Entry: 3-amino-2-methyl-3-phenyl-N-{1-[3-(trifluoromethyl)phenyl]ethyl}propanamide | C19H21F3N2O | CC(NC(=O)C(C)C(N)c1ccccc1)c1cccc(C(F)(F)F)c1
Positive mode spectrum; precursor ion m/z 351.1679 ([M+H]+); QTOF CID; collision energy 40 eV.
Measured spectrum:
s >30%	153.0516 [C9H7F2+] / 173.0579 [C9H8F3+]
m 5-30%	91.0543 [C7H7+] / 106.0653 [C7H8N+] / 133.0451 [C9H6F+]
w <5%	79.0542 [C6H7+]
CCS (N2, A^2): 183.7
